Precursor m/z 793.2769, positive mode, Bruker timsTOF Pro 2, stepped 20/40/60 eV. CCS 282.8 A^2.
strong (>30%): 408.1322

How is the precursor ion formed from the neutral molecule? [2M+Na]+
Calculate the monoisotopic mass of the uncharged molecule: 385.1426
Molecular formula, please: C23H19N3O3
Identify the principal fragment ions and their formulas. 408.1322 C23H19N3NaO3+
